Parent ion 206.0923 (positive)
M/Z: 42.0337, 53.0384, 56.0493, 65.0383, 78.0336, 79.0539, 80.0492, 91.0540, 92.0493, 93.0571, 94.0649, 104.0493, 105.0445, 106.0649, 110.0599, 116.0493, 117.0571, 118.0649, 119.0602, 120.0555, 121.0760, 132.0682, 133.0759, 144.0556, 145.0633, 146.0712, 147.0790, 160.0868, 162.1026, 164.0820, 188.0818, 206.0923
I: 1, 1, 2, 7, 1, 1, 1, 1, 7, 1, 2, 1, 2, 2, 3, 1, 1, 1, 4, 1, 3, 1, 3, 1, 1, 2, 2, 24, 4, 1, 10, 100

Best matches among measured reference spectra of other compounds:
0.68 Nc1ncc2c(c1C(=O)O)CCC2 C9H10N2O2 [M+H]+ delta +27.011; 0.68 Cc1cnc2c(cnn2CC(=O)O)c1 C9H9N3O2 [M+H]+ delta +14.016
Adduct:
[M+H]+
State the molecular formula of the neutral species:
C10H11N3O2
Ion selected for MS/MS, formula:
C10H12N3O2+
Interpreted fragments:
188.0818 C10H10N3O+, 162.1026 C9H12N3+, 160.0868 C9H10N3+
What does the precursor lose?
H2O (water) to 188.0818; CO2 (carbon dioxide) to 162.1026; CH2O2 (formic acid (or H2O + CO)) to 160.0868
Inferred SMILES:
Cc1nc2c(cc1C(=O)O)c(C)nn2C
Instrument:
Orbitrap ID-X
Energy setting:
NCE 20/45/60 merged
